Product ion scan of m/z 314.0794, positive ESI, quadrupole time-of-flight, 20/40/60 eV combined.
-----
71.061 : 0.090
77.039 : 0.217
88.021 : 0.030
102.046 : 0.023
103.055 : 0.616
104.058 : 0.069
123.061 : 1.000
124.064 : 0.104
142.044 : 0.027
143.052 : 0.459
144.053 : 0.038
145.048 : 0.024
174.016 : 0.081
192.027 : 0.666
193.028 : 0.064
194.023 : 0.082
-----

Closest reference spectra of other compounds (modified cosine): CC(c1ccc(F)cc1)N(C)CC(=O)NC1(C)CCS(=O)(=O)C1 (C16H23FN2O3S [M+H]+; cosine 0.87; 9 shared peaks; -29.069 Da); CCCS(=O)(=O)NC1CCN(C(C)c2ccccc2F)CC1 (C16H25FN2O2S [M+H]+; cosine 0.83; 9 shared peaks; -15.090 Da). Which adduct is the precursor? [M+H]+. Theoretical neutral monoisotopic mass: 313.0719. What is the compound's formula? C13H16FN3OS2. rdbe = 7. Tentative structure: CC(c1ccccc1F)S(=O)Cc1nsc(N(C)C)n1.
